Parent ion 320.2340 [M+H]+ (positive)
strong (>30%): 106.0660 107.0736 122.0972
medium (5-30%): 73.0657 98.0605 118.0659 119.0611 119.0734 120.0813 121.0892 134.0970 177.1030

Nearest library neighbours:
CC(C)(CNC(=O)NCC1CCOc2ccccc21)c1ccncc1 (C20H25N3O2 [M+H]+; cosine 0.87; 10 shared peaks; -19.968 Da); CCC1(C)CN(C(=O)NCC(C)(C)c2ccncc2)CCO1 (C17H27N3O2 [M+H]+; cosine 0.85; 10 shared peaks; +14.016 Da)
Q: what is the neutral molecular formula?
C18H29N3O2
Identify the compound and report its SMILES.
C(C)(C)(CNC(=O)N1CC(C)(C)OC(C)(C)C1)c1ccncc1
Which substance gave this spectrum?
2,2,6,6-tetramethyl-N-[2-methyl-2-(pyridin-4-yl)propyl]morpholine-4-carboxamide
Instrument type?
Bruker timsTOF Pro 2
Which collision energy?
60 eV
Collision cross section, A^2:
182.2
